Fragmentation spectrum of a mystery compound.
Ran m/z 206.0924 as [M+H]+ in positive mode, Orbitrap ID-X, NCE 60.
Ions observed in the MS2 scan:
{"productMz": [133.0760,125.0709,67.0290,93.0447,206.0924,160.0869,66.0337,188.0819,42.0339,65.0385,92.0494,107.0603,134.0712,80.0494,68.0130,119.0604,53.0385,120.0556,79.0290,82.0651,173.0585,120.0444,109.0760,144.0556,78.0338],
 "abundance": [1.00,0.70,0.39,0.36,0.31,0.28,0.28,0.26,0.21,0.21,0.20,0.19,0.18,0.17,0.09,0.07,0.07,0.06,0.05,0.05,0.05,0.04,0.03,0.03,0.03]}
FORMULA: C10H11N3O2
SMILES: C(=O)(O)c1c(C)nn2c(C)cc(C)nc12
